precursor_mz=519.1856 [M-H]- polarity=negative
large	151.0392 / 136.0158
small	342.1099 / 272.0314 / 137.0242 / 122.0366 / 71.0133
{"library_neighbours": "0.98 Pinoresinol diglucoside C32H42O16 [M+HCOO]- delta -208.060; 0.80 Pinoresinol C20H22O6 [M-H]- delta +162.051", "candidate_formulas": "C26H32O11 (-3.0 ppm), C16H34F5N4O5PS (+4.1 ppm), C25H32F4O5S (+4.3 ppm), C20H38Cl2N2O9 (-4.9 ppm); 217 CHNOPSFCl formulas within 5 ppm", "formula": "C26H32O11", "class": "Lignans, neolignans and related compounds > Lignan glycosides", "np_class": "Shikimates and Phenylpropanoids > Lignans", "smiles": "COc1cc(C2OCC3C(c4ccc(OC5OC(CO)C(O)C(O)C5O)c(OC)c4)OCC23)ccc1O", "name": "Epipinoresinol-4'-O-|A-D-glucoside", "reported_from": "Cistanche tubulosa, Cistanche phelypaea, Balanophora japonica, among others", "instrument": "Orbitrap ID-X", "collision_energy": "60% (normalized)"}
